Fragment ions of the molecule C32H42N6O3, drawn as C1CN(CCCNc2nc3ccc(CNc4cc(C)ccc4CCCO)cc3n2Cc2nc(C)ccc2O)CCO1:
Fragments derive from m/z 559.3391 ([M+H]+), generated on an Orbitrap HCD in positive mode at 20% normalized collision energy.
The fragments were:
394.223	100	C22H28N5O2+
250.097	27	C15H12N3O+
273.170	4
394.284	3
